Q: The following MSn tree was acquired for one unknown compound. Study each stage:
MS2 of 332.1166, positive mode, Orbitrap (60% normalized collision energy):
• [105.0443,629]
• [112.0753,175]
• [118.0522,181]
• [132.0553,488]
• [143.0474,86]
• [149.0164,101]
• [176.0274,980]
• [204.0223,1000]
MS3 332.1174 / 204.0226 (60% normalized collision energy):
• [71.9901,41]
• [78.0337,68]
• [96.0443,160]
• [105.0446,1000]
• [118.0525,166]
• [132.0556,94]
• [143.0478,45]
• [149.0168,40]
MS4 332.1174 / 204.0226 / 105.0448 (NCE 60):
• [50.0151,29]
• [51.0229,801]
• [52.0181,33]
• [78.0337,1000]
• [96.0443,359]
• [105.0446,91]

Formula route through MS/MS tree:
C15H18N5O2S+, minus C6H12N2O gives C9H6N3OS+, minus C3HNOS gives C6H5N2+
Q: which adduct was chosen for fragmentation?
[M+H]+
Elemental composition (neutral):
C15H17N5O2S
2D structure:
NC(=O)C1CCN(C(=O)c2snc(-c3ccccn3)c2N)CC1
Annotated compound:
1-[4-AMINO-3-(PYRIDIN-2-YL)-1,2-THIAZOLE-5-CARBONYL]PIPERIDINE-4-CARBOXAMIDE
